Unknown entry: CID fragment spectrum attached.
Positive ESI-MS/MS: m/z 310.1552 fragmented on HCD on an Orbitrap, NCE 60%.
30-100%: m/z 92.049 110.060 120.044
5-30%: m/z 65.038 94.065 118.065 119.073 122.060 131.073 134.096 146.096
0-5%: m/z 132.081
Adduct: [M+H]+. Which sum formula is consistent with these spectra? C18H19N3O2. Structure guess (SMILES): Cc1ccc(N2CCN(C(=O)c3ccc(C)nc3)CC2=O)cc1. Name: 1-(4-methylphenyl)-4-(6-methylpyridine-3-carbonyl)piperazin-2-one.
